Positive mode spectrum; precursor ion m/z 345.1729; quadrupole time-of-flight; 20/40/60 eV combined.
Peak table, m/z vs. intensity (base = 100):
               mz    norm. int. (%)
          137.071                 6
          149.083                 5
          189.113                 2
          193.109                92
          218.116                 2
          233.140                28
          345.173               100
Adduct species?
[M+H]+
Q: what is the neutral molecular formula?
C18H21FN4O2
Inferred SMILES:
Fc1cccc(OC2CCN(c3cc(N4CCOCC4)ncn3)C2)c1
Any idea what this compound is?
4-{6-[3-(3-fluorophenoxy)pyrrolidin-1-yl]pyrimidin-4-yl}morpholine
